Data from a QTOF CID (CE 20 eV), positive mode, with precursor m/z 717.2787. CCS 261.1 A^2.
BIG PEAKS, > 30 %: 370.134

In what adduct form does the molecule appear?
[2M+Na]+
Enter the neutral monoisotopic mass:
347.1445
Q: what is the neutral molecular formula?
C18H19F2N3O2
